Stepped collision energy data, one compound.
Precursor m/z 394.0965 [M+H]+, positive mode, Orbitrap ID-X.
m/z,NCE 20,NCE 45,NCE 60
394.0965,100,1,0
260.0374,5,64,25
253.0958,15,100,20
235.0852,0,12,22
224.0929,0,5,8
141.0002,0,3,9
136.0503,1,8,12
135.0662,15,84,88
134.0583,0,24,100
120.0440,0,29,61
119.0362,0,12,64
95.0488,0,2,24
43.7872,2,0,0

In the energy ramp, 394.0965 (C19H16N5O3S+) starts as the base peak and 134.0583 (C6H6N4+) ends as it.
What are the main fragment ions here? 260.0374 C13H10NO3S+, 135.0662 C6H7N4+, 134.0583 C6H6N4+, 120.0440 C7H6NO+
Assigned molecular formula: C19H15N5O3S
Can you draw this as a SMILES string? O=C(Nc1nc2ccncc2[nH]1)c1ccc(NS(=O)(=O)c2ccccc2)cc1
